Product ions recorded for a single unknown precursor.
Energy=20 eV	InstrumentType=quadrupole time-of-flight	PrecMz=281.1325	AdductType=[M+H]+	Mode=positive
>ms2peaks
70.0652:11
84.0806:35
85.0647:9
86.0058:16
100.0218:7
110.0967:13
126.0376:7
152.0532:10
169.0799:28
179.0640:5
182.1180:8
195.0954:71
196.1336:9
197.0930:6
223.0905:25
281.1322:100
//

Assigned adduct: [M+H]+. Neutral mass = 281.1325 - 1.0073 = 280.1252 Da.
Tolerance 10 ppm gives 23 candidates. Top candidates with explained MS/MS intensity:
C11H21FN2O3S -1.7 ppm, 55%
C14H20N2O2S +2.4 ppm, 98%
C13H22ClFO3 +3.8 ppm, 42%
C9H21ClN6S +5.5 ppm, 55%
C7H17FN8OS +7.9 ppm, 94%
The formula C14H20N2O2S best accounts for the observed fragments, at +2.4 ppm and RDBE 6.
Explaining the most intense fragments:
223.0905 C11H15N2OS+, loss of C3H6O
196.1336 C11H18NO2+, loss of C3H3NS
195.0954 C10H15N2S+, loss of C4H6O2
169.0799 C8H13N2S+, loss of C6H8O2
152.0532 C8H10NS+, loss of C6H11NO2
110.0967 C7H12N+, loss of C7H9NO2S
86.0058 C3H4NS+, loss of C11H17NO2
84.0806 C5H10N+, loss of C9H11NO2S; tetrahydropyridinium (piperidine type)
70.0652 C4H8N+, loss of C10H13NO2S
Rough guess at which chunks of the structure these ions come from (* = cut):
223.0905 *C(C)C(=O)N1CCCCC1c1nccs1
196.1336 *C1CCCCN1C(=O)C(C)OCC=C
169.0799 *N1CCCCC1c1nccs1
152.0532 *CCCCC(*)c1nccs1
Pretty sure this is C=CCOC(C)C(=O)N1CCCCC1c1nccs1 - formula checks out as C14H20N2O2S.
